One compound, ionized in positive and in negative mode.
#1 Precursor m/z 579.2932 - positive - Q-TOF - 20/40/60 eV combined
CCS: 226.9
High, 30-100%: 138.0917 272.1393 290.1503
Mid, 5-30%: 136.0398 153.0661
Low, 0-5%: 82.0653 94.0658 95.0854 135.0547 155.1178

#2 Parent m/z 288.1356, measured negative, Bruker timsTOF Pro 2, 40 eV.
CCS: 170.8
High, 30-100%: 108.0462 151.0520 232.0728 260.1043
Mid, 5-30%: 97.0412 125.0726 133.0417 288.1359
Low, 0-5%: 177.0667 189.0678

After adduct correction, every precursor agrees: 289.1430 from 579.2932 as [2M+H]+, 289.1429 from 288.1356 as [M-H]-.
FORMULA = C15H19N3O3
FRAGMENTS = from the [2M+H]+ precursor, 290.1503 C15H20N3O3+, 272.1393 C15H18N3O2+, 153.0661 C7H9N2O2+, 138.0917 C8H12NO+, 136.0398 C7H6NO2+
SMILES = Cc1ccc(C(=O)NC2CCC(=O)NC23CCC3)c(=O)[nH]1
